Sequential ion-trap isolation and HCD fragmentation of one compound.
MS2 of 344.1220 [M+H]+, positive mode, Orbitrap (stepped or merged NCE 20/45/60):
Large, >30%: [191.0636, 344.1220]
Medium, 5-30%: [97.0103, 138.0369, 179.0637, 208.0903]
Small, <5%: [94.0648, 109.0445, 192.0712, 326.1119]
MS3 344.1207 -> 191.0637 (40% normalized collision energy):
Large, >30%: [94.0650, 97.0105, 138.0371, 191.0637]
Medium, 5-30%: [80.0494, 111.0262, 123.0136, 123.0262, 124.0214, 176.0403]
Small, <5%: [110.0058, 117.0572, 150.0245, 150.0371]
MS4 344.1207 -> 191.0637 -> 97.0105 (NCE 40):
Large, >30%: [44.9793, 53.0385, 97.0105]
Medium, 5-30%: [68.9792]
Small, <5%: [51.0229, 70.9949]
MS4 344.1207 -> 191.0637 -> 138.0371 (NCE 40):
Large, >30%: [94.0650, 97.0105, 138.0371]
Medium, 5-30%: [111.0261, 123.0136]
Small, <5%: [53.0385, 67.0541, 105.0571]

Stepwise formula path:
C18H19FN3OS+ -(C8H8FNO)-> C10H11N2S+ -(C3H3N)-> C7H8NS+
{"formula": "C18H18FN3OS", "smiles": "Cn1cc(-c2cccs2)nc1CCNC(=O)Cc1ccc(F)cc1"}
